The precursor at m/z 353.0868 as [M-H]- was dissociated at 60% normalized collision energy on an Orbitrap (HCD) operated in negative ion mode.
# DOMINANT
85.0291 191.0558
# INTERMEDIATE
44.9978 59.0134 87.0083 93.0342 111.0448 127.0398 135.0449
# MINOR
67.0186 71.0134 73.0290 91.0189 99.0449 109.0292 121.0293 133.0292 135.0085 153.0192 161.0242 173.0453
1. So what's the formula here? C16H18O9
2. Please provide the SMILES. O=C(C=Cc1ccc(O)c(O)c1)OC1(C(=O)O)CC(O)C(O)C(O)C1
3. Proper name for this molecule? 1-Caffeoylquinic acid
4. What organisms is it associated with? Morus alba, Cynara cardunculus, Xanthium strumarium
